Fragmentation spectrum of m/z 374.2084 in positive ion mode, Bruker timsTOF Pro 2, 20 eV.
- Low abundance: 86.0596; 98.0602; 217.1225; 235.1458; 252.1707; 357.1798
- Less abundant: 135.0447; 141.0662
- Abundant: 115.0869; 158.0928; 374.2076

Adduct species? [M+H]+
Monoisotopic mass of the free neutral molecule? 373.2002
Assign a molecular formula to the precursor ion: C20H28N3O4+
Assign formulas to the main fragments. 158.0928 C6H12N3O2+; 141.0662 C6H9N2O2+; 135.0447 C8H7O2+; 115.0869 C5H11N2O+; 98.0602 C5H8NO+
m/z 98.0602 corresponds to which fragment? C5H8NO+
Which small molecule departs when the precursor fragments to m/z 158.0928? C14H16O2
What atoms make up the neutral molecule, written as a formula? C20H27N3O4
What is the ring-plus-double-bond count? 9
List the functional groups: amide, urea, benzene ring, pyrrolidine
What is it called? N1-{[1-(1,3-dioxaindan-5-yl)cyclohexyl]methyl}pyrrolidine-1,3-dicarboxamide
Report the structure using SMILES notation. NC(=O)C1CCN(C(=O)NCC2(c3ccc4c(c3)OCO4)CCCCC2)C1
